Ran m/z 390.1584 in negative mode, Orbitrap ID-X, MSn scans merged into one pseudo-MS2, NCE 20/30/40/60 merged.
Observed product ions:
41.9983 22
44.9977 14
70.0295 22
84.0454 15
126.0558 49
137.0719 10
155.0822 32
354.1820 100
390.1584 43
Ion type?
[M+Cl]-
Predicted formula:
C20H25N3O3
Propose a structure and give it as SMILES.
CC1(C(=O)NC2CC(=O)N(C3CC3c3ccccc3)C2)CCC(=O)NC1
